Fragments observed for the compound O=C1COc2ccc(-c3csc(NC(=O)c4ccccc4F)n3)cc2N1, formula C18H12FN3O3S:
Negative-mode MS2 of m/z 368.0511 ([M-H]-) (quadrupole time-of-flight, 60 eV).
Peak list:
{"ms2": [[75.023, 0.28, "C6H3-"], [95.030, 0.49, "C6H4F-"], [115.031, 0.31], [134.991, 0.09], [143.025, 0.16], [161.007, 0.11], [162.002, 0.52], [163.031, 1.00], [174.002, 0.20, "C9H4NOS-"], [176.017, 0.07, "C9H6NOS-"], [202.007, 0.10, "C9H4N3OS-"], [202.992, 0.10], [203.015, 0.09], [245.059, 0.12], [251.029, 0.20], [279.023, 0.12]]}
CCS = 189.8
